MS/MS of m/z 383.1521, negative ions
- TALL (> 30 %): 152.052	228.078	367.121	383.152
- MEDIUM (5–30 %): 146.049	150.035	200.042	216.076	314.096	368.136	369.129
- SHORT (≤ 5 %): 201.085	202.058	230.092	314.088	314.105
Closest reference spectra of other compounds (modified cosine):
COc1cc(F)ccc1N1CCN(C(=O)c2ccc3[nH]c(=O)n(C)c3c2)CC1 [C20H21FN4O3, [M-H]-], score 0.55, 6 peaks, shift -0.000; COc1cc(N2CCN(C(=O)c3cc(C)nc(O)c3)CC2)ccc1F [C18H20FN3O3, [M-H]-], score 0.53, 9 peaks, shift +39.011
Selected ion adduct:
[M-H]-
Formula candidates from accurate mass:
C20H21FN4O3 (-1.0 ppm), C23H20N4O2 (+2.0 ppm), C18H21ClN8 (+4.2 ppm), C10H25ClN10O2S (+5.9 ppm); 100 CHNOPSFCl formulas within 10 ppm
What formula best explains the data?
C20H21FN4O3
Exercise: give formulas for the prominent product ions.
228.078 C12H10N3O2-, 152.052 C8H7FNO-, 146.049 C8H6N2O-
Structure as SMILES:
COc1cc(N2CCN(C(=O)c3ccc4c(c3)[nH]c(=O)n4C)CC2)ccc1F
Compound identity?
5-[4-(4-fluoro-3-methoxyphenyl)piperazine-1-carbonyl]-1-methyl-2,3-dihydro-1H-1,3-benzodiazol-2-one
MS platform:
Bruker timsTOF Pro 2
CE:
40 eV
Collision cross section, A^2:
216.0
